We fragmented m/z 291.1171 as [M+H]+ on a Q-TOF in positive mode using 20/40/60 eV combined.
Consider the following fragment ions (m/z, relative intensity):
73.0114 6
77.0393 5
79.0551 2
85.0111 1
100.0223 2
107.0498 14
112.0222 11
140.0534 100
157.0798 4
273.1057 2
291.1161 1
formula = C15H18N2O2S
smiles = CCC(NC(=O)Cc1ccccc1O)c1ncc(C)s1
